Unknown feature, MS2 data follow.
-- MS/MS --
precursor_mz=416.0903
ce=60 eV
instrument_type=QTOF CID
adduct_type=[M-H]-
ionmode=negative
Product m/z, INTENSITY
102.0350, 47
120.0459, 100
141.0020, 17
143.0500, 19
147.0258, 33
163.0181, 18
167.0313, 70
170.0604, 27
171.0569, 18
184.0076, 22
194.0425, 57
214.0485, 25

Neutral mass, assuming [M-H]-: 416.0903 + 1.0073 = 417.0976 Da.
Neutral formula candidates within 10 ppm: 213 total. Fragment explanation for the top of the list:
C15H12F5N7O2 +0.7 ppm, 100%
C19H16FN3O7 +0.8 ppm, 100%
C17H18F3N3O4S +1.4 ppm, 100%
C20H15ClF3N5 +1.8 ppm, 100%
C16H17F2N3O8 -1.9 ppm, 100%
Equal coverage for C17H18F3N3O4S and C15H12F5N7O2 in the MS/MS; the formula we report is C17H18F3N3O4S (+1.4 ppm, RDBE 9).
Identify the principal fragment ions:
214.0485 C10H7F3NO-, loss of C7H10N2O3S
194.0425 C10H6F2NO-, loss of C7H11FN2O3S
184.0076 C7H6NO3S-, loss of C10H11F3N2O
120.0459 C7H6NO-, loss of C10H11F3N2O3S
102.0350 C7H4N-, loss of C10H13F3N2O4S
Confirmed: FC(F)(F)CC(CC#C)NC(=O)c1cccc(S(=O)(=O)N2CCNC(=O)C2)c1 (C17H18F3N3O4S).
